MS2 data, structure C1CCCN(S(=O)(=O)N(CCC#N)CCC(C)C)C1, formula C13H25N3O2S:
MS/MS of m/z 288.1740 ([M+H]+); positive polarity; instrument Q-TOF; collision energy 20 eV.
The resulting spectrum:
BIG PEAKS [above 30% of base peak]:
84.081 [C5H10N+] 100.112 [C6H14N+] 148.043 [C5H10NO2S+] 191.086 [C7H15N2O2S+] 247.148 [C11H23N2O2S+] 288.175 [C13H26N3O2S+]
MID-SIZE PEAKS [5-30%]:
139.123 [C8H15N2+] 218.096 [C8H16N3O2S+]
SMALL PEAKS [below 5%]:
83.060 [C4H7N2+] 150.039 193.082 203.085 [C8H15N2O2S+] 249.145
